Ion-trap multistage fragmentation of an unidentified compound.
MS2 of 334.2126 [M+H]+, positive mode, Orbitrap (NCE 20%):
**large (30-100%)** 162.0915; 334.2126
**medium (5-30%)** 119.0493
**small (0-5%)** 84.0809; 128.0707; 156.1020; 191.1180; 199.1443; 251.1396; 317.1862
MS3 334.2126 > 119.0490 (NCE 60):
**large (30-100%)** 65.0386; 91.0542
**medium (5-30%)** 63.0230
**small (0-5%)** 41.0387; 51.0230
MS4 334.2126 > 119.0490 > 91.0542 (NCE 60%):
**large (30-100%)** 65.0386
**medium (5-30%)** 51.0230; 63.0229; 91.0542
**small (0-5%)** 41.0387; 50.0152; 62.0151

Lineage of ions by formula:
C18H28N3O3+ -(C10H21N3O2)-> C8H7O+ -(CO)-> C7H7+
Formula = C18H27N3O3
Smiles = CCOC(=O)N1CCC(NCCNC(=O)c2ccccc2C)CC1
